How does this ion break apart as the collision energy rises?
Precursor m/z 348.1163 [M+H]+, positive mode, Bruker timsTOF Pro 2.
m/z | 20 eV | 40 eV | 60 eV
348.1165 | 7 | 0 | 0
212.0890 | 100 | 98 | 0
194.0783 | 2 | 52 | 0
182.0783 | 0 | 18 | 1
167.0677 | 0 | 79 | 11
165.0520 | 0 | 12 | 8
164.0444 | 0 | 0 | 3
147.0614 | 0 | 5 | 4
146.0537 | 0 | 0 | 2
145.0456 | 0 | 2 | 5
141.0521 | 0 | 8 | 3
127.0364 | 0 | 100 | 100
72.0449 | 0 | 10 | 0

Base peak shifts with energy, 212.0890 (C11H12F2NO+) first, then 127.0364 (C7H5F2+) at the top of the ramp.
What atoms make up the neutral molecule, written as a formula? C17H15F2N3O3. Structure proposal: OC1CC(c2cc(F)ccc2F)N(Cc2nnc(-c3ccco3)o2)C1.
